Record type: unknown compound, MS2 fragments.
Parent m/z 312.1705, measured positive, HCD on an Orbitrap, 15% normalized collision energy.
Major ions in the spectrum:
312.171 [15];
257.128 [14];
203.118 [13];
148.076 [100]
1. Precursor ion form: [M+H]+
2. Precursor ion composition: C18H22N3O2+
3. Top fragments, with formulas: 203.118 C12H15N2O+; 148.076 C9H10NO+
4. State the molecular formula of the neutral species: C18H21N3O2
5. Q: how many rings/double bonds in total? 10
6. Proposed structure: Cc1cc(OC2CN(C(=O)c3cccc(N(C)C)c3)C2)ccn1
